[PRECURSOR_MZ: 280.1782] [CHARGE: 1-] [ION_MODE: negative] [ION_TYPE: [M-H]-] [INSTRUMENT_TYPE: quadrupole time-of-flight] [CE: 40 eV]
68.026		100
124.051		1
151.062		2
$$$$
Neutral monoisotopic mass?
281.1852
Possible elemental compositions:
C13H23N5O2 (+1.1 ppm), C8H24ClN9 (+4.1 ppm), C11H28N3O3P (-4.8 ppm), C12H27NO6 (+5.8 ppm), C11H22F3N5 (+9.8 ppm); 7 CHNOPSFCl formulas within 10 ppm
Which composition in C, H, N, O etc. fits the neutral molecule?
C13H23N5O2
Q: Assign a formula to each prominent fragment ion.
68.026 C2H2N3-
Structure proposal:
CCC1(C)CN(C(=O)NC(C)Cn2cncn2)CCO1
Identified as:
2-ethyl-2-methyl-N-[1-(1H-1,2,4-triazol-1-yl)propan-2-yl]morpholine-4-carboxamide
